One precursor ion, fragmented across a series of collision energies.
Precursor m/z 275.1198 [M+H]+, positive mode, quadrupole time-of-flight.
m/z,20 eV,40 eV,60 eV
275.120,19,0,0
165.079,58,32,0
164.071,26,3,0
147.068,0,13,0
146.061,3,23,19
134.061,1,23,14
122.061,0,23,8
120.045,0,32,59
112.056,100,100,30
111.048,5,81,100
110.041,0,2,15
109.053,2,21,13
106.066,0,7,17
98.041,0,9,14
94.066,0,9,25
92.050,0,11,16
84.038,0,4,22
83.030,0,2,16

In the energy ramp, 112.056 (C6H7FN+) starts as the base peak and 111.048 (C6H6FN+) ends as it.
Q: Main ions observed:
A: 165.079 C9H11NO2+, 164.071 C9H10NO2+, 147.068 C9H9NO+, 112.056 C6H7FN+, 111.048 C6H6FN+, 110.041 C6H5FN+, 106.066 C7H8N+, 98.041 C5H5FN+
Q: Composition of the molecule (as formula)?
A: C15H15FN2O2
Q: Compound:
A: {4-[(5-fluoropyridin-3-yl)methyl]-3,4-dihydro-2H-1,4-benzoxazin-2-yl}methanol
Q: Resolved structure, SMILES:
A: OCC1CN(Cc2cncc(F)c2)c2ccccc2O1
